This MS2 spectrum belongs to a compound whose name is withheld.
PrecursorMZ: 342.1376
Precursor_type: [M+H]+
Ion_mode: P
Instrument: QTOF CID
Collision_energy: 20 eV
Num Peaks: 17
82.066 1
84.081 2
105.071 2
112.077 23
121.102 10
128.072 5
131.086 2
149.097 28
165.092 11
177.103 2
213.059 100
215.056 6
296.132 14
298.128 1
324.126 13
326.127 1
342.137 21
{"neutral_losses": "H2O (water) to 324.126, CH2O2 (formic acid (or H2O + CO)) to 296.132", "formula": "C16H23NO5S", "groups": "carboxylic acid, sulfonamide, benzene ring, piperidine", "smiles": "CCOc1ccc(S(=O)(=O)N2CCC(C(=O)O)CC2)c(C)c1C"}
